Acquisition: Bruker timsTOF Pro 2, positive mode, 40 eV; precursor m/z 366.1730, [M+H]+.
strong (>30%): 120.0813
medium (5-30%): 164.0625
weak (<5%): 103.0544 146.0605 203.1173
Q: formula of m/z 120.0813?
C8H10N+
The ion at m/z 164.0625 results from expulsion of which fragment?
C12H14N2O
What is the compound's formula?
C20H20FN5O
What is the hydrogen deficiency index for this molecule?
13
Functional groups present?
urea, benzene ring, pyrimidine, aryl fluoride
2D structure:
CC(Nc1ncnc2c(F)cccc12)c1ccc(NC(=O)NC2CC2)cc1
